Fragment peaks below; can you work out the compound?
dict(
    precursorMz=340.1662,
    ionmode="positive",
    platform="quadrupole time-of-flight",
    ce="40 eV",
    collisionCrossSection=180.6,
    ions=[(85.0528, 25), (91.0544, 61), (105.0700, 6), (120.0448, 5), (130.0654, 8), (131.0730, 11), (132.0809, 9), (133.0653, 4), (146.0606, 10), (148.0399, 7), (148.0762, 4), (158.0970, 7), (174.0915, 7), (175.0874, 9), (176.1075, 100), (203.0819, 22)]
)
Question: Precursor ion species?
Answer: [M+H]+
Question: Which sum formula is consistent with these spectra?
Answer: C19H21N3O3
Question: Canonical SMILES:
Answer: NC(=O)c1ccccc1NC(=O)CN1CCOCC1c1ccccc1
